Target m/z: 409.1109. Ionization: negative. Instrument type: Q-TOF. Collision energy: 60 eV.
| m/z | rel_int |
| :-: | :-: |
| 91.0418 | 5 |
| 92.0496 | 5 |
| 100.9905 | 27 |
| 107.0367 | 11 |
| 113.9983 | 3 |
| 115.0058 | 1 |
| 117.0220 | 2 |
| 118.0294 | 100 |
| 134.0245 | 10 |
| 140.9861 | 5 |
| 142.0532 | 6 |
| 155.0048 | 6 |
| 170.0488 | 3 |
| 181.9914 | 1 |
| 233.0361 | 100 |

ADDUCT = [M-H]-
CANDIDATE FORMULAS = C18H23ClN4O3S (+0.6 ppm), C11H29Cl2N6O2PS (-1.4 ppm), C24H23FOS2 (+1.8 ppm), C11H28ClN4O6PS (+6.4 ppm), C16H22ClF3N4OS (+6.5 ppm); 216 CHNOPSFCl formulas within 10 ppm
FORMULA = C18H23ClN4O3S
PRECURSOR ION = C18H22ClN4O3S-
SMILES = CN(C1CCCCC1)S(=O)(=O)c1ccc(NC(=O)Cn2cc(Cl)cn2)cc1
NAME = 2-(4-chloro-1H-pyrazol-1-yl)-N-{4-[cyclohexyl(methyl)sulfamoyl]phenyl}acetamide
